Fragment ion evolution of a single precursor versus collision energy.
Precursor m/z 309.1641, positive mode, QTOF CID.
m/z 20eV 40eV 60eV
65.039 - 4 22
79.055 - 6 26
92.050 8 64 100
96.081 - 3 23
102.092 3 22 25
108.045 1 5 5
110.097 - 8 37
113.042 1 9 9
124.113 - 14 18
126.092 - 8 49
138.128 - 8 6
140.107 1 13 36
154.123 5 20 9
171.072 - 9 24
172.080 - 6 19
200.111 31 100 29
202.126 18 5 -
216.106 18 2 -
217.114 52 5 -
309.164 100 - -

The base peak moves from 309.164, C16H25N2O2S+, at the lowest energy to 92.050, C6H6N+, at the highest.
Question: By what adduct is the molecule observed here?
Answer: [M+H]+
Question: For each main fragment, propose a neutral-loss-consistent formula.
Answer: 216.106 C10H18NO2S+, 200.111 C10H18NOS+, 172.080 C8H14NOS+, 171.072 C8H13NOS+, 154.123 C9H16NO+, 140.107 C8H14NO+, 126.092 C7H12NO+, 124.113 C8H14N+
Question: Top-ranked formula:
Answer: C16H24N2O2S
Question: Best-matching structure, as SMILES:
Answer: CCN1CCOC2(CCS(=O)(=Nc3ccccc3)CC2)C1
